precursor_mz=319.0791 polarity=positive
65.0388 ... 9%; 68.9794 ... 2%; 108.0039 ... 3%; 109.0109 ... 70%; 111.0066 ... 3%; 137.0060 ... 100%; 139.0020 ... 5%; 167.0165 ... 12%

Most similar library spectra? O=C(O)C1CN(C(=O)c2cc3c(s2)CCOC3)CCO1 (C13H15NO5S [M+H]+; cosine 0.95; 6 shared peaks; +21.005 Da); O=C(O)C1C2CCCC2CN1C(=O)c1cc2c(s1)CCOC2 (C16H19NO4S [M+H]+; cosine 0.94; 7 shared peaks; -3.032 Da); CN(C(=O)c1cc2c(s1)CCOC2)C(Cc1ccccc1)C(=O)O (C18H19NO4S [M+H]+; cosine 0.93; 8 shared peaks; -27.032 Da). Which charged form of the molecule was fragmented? [M+H]+. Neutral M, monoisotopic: 318.0708. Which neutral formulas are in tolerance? C18H8F2N4 (+0.4 ppm), C14H13F3O5 (+1.0 ppm), C11H18Cl2F2N2O2 (+1.5 ppm), C12H18N2O4S2 (+3.2 ppm), C10H15N4O6P (-3.4 ppm); 81 CHNOPSFCl formulas within 10 ppm. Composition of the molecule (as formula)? C12H18N2O4S2. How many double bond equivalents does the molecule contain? 5. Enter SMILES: CCS(=O)(=O)NCCNC(=O)c1cc2c(s1)CCOC2. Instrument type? Bruker timsTOF Pro 2. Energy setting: 60 eV. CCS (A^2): 172.3.
